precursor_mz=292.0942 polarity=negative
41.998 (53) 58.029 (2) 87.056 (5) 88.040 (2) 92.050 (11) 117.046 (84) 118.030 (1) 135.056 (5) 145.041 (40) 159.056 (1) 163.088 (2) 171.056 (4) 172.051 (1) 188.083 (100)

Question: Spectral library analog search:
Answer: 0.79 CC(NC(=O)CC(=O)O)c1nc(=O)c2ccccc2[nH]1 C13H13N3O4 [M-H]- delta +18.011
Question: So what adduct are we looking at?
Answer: [M-H]-
Question: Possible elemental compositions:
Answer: C13H15N3O5 (+1.0 ppm), C10H16FN3O6 (-2.9 ppm), C14H11N7O (-3.5 ppm), C9H19F3NO4P (+3.7 ppm); 17 CHNOPSFCl formulas within 5 ppm
Question: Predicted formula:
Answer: C13H15N3O5
Question: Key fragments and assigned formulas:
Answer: 188.083 C10H10N3O-, 171.056 C10H7N2O-, 145.041 C8H5N2O-, 135.056 C7H7N2O-, 117.046 C7H5N2-, 92.050 C6H6N-, 87.056 C3H7N2O-, 41.998 CNO-
Question: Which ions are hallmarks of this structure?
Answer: 41.998 = cyanate
Question: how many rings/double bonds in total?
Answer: 8
Question: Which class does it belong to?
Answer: Benzene and substituted derivatives
Question: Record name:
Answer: 3-[[1-(2-carbamoylanilino)-1-oxopropan-2-yl]amino]-3-oxopropanoic acid
Question: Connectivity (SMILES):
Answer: C(C)(NC(=O)CC(=O)O)C(=O)Nc1ccccc1C(N)=O
Question: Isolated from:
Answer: Penicillium chrysogenum
Question: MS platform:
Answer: Orbitrap ID-X
Question: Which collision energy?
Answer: NCE 60%
